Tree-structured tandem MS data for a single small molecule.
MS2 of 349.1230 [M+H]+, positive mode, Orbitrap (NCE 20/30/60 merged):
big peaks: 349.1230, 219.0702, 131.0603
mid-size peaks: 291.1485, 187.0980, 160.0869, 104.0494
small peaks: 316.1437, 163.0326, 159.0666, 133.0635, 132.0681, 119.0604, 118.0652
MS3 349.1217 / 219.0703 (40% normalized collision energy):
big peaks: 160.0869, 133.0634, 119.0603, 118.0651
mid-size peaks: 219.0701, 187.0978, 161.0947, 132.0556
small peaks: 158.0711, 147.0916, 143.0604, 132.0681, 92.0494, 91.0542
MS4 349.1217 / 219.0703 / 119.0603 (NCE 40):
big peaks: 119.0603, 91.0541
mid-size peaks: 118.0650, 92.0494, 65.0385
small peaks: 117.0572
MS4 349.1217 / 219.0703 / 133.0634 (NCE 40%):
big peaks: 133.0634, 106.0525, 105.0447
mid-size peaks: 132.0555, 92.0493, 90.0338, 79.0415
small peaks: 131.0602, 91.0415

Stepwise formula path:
C18H17N6S+, minus C8H6N2 gives C10H11N4S+, minus C3H4N2S gives C7H7N2+
1. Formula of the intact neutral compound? C18H16N6S
2. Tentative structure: CCn1c2ccccc2n2c(SCc3nc4ccccc4[nH]3)nnc12
